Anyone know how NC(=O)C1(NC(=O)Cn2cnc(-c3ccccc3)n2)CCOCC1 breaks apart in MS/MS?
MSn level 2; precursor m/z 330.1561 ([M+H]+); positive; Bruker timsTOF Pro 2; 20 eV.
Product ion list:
30-100%	285.135
5-30%	82.066 / 313.129 / 330.156
0-5%	204.078 / 255.127
